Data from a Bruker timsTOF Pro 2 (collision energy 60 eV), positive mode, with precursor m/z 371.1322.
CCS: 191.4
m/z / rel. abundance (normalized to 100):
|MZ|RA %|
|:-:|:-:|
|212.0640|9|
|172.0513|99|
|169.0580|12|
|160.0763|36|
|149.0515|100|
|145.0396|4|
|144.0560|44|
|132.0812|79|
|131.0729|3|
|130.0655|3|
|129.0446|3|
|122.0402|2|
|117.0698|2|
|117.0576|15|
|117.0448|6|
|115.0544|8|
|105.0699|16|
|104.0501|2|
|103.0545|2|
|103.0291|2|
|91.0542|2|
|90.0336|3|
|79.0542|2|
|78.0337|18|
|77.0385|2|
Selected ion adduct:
[M+H]+
The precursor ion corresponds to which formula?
C19H17F2N4O2+
From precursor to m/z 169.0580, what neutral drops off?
C11H10N2O2
Assigned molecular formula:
C19H16F2N4O2
double_bond_equivalents:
13
Groups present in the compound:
amide; lactam; benzene ring; pyridine; imidazole
Output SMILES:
CC(NC(=O)c1c(C(F)F)nc2ccccn12)c1ccc2c(c1)CC(=O)N2
Chemical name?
2-(difluoromethyl)-N-[1-(2-oxo-2,3-dihydro-1H-indol-5-yl)ethyl]imidazo[1,2-a]pyridine-3-carboxamide
